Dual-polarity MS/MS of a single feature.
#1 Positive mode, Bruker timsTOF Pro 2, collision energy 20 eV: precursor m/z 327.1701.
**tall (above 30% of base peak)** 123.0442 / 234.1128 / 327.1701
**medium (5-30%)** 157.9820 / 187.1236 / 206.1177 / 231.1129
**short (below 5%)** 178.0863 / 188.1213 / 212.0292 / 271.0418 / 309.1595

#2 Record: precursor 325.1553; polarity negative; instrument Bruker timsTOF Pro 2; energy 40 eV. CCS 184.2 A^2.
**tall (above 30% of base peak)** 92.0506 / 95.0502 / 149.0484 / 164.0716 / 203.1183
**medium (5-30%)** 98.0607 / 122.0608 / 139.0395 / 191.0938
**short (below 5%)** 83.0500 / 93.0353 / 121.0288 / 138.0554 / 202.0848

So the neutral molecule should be 326.1628 from 327.1701 as [M+H]+; 326.1626 from 325.1553 as [M-H]-.
Chemical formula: C19H22N2O3
Exercise: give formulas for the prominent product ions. from the [M-H]- precursor, 203.1183 C12H15N2O-; 164.0716 C9H10NO2-; 149.0484 C8H7NO2-; 95.0502 C6H7O-; 92.0506 C6H6N-
Which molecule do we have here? 1-(2,5-dimethylfuran-3-carbonyl)-N-phenylpiperidine-3-carboxamide
Compound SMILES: c1c(C)oc(C)c1C(=O)N1CCCC(C(=O)Nc2ccccc2)C1
